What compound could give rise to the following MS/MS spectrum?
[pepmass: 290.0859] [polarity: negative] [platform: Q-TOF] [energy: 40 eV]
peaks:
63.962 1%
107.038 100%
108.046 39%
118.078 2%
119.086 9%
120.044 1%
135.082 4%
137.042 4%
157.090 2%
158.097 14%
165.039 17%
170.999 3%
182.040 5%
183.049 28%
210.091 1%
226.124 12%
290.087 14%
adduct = [M-H]-
formula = C15H17NO3S
smiles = c1c(C)c(C)cc(C)c1S(=O)(=O)Nc1cccc(O)c1
